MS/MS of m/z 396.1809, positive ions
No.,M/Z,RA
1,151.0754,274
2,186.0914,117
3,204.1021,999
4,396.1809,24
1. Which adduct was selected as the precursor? [M+H]+
2. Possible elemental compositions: C23H25NO5 (+0.9 ppm), C11H25F4N7O2S (+2.4 ppm), C17H26N5O4P (+3.5 ppm), C17H34NO3PS2 (+4.7 ppm), C17H27F2NO7 (-4.9 ppm); 43 CHNOPSFCl formulas within 5 ppm
3. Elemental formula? C23H25NO5
4. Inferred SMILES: COc1ccc(CCC(=O)N2CCCC3(C2)OC(=O)c2ccccc23)c(OC)c1
5. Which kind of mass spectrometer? Orbitrap ID-X
6. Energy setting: 30% (normalized)
